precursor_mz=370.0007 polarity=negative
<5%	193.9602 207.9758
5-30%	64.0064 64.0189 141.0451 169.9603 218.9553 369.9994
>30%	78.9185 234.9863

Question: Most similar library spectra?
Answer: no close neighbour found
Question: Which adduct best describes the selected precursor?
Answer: [M-H]-
Question: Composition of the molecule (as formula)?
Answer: C17H14BrN3S
Question: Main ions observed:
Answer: 234.9863 C10H8BrN2-; 218.9553 C9H4BrN2-; 78.9185 Br-; 64.0189 C4H2N-
Question: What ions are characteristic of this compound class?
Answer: 78.9185 = bromide
Question: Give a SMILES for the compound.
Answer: Cc1c(C(=S)Nc2ccccc2)cnn1-c1ccc(Br)cc1
Question: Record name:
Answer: 1-(4-bromophenyl)-5-methyl-N-phenyl-1H-pyrazole-4-carbothioamide
Question: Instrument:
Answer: Orbitrap ID-X, MSn scans merged into one pseudo-MS2
Question: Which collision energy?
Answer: merged NCE 20/30/40/60
